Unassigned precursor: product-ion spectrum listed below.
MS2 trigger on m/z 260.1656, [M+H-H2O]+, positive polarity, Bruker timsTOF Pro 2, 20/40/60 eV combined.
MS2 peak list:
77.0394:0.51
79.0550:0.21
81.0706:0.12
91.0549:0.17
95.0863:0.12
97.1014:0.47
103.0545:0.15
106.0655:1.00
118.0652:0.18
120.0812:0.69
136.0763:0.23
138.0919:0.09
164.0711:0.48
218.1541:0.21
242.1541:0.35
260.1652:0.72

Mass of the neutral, [M+H-H2O]+ basis: 260.1656 + 17.0033 = 277.1689 Da
At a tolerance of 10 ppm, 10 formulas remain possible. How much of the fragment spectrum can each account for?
C9H23N7OS +1.5 ppm, 75%
C16H23NO3 +3.9 ppm, 100%
C10H24N5O2P +7.7 ppm, 84%
C9H20FN7O2 +9.5 ppm, 84%
Fragment-based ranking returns C16H23NO3; error = +3.9 ppm, RDBE = 6.
So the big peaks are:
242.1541 C16H20NO+, loss of water (H2O)
218.1541 C14H20NO+, loss of C2H2O
164.0711 C9H10NO2+, loss of C7H12
136.0763 C8H10NO+, loss of C8H12O
120.0812 C8H10N+, loss of C8H12O2
106.0655 C7H8N+, loss of C9H14O2
97.1014 C7H13+, loss of C9H9NO2
79.0550 C6H7+, loss of C10H15NO2
77.0394 C6H5+, loss of C10H17NO2; phenyl
Matched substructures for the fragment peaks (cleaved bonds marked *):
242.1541 *CCc1ccc(NC(=O)CC2(*)CCCCC2)cc1
218.1541 *c1ccc(NC(=O)CC2(*)CCCCC2)cc1
164.0711 *C(=O)Nc1ccc(CCO)cc1
136.0763 *Nc1ccc(CCO)cc1
Taken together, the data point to O=C(CC1(O)CCCCC1)Nc1ccc(CCO)cc1 (C16H23NO3).
